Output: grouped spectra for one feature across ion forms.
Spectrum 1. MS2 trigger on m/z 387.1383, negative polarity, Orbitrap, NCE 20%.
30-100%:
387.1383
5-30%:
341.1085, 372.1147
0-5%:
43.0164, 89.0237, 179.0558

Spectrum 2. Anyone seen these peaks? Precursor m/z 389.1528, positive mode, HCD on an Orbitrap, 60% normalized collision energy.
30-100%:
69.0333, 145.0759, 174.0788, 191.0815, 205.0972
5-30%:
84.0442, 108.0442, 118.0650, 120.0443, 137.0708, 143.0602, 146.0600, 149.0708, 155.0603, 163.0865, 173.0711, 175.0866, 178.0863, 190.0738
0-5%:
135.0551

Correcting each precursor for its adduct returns 388.1456 from 387.1383 as [M-H]-, 388.1455 from 389.1528 as [M+H]+.
Anyone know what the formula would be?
C20H24N2O4S
What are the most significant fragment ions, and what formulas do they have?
from the [M-H]- precursor, 372.1147 C19H20N2O4S-; 341.1085 C19H19NO3S-
Q: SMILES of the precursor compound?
COc1ccc(NS(=O)(=O)c2c(C)cc(C)cc2C)cc1N1CCCC1=O
